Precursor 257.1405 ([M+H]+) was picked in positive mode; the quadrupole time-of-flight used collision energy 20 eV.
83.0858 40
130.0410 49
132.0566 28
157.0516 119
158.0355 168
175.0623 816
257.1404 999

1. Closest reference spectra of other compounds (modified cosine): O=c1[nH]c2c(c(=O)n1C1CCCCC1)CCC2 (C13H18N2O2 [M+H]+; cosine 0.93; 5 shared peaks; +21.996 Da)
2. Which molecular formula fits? C14H16N4O
3. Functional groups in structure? amide; benzene ring
4. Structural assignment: O=C(NCC1CCCC1)c1nnc2ccccc2n1
